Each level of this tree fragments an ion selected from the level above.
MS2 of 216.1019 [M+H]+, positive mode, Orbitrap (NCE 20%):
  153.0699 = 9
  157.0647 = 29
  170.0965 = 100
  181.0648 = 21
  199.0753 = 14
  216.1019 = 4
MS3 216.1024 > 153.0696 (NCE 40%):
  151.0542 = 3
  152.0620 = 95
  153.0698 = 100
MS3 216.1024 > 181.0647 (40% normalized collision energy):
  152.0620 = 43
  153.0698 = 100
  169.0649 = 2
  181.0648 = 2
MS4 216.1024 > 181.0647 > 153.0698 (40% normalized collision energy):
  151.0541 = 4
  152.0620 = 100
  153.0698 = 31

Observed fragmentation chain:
C13H14NO2+ -(CH5NO2)-> C12H9+
C13H14NO2+ -(H5NO)-> C13H9O+ -(CO)-> C12H9+
Elemental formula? C13H13NO2
Any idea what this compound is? 3-(2-Naphthyl)-L-alanine
Translate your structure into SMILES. C(N)(Cc1ccc2ccccc2c1)C(=O)O
